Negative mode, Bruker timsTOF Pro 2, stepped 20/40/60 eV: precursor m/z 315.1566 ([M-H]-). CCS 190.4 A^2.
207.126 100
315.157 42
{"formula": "C15H20N6O2", "precursor_ion": "C15H19N6O2-", "fragments": "207.126 C10H15N4O-", "smiles": "c1c(O)nc(N(C)C)nc1C1CCN(C(=O)Cn2cccn2)C1", "name": "1-{3-[2-(dimethylamino)-6-hydroxypyrimidin-4-yl]pyrrolidin-1-yl}-2-(1H-pyrazol-1-yl)ethan-1-one"}
